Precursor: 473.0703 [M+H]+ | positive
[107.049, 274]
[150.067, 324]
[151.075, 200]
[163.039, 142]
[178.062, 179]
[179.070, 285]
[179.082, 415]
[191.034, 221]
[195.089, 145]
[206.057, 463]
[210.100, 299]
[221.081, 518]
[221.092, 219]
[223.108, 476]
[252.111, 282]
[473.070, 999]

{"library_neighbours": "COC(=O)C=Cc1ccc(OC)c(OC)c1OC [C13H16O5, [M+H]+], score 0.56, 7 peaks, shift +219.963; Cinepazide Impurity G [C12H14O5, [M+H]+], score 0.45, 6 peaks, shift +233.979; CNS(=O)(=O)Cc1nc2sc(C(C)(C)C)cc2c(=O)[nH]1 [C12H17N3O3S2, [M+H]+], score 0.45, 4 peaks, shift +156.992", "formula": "C22H21BrN2O5", "rdbe": "13", "smiles": "O(C)c1cc(OC)c(C=NNC(=O)COc2ccc3ccccc3c2Br)cc1OC", "instrument": "Orbitrap ID-X, MSn scans merged into one pseudo-MS2", "collision_energy": "NCE 20/30/40/60 merged"}
